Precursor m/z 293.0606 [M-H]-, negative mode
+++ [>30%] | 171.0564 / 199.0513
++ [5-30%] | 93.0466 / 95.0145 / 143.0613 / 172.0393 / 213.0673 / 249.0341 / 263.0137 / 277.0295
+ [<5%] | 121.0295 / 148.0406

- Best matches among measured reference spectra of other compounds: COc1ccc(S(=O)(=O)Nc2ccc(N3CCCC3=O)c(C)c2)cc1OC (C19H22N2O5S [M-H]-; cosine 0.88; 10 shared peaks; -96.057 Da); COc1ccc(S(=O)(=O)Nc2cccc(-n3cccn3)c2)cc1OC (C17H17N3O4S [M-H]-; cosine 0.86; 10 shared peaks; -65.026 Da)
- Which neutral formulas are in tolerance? C9H17ClF2O6 (-1.0 ppm), C13H14N2O4S (+1.5 ppm), C12H16ClFO5 (+2.9 ppm), C11H19O5PS (-4.1 ppm), C14H7FN6O (+4.6 ppm); 58 CHNOPSFCl formulas within 10 ppm
- Molecular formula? C13H14N2O4S
- Anyone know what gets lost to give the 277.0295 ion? CH4
- Translate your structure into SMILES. COc1ccc(S(=O)(=O)Nc2cccnc2)cc1OC
- Instrument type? Bruker timsTOF Pro 2
- Collision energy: 40 eV
- CCS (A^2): 166.1
